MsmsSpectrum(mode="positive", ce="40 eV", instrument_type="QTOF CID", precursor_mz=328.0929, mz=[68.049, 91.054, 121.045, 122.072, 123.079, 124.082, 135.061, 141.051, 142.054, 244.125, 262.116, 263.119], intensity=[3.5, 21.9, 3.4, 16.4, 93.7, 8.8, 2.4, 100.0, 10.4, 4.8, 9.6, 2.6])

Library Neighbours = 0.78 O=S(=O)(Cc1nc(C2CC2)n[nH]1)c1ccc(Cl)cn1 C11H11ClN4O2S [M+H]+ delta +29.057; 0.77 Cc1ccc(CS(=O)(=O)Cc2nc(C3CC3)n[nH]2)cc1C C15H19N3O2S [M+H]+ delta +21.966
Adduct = [M+H]+
Candidate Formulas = C14H15F2N3O2S (+1.0 ppm), C13H20ClF2NO2S (-4.6 ppm), C8H18Cl2F3N5O (+4.8 ppm), C16H22ClNS2 (-7.9 ppm); 70 CHNOPSFCl formulas within 10 ppm
Formula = C14H15F2N3O2S
Precursor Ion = C14H16F2N3O2S+
Smiles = O=S(=O)(Cc1ccc(C(F)F)cc1)Cc1nc(C2CC2)n[nH]1
